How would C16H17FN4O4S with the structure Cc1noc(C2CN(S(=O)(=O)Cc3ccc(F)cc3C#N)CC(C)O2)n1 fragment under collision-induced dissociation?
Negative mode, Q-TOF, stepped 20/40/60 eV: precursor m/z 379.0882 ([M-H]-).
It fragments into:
Ion m/z	Relative intensity	Ion
253.046	100	C11H10FN2O2S-
125.035	44	C5H5N2O2-
379.089	26	C16H16FN4O4S-
134.041	23	C8H5FN-
148.994	9
242.074	4
196.995	4
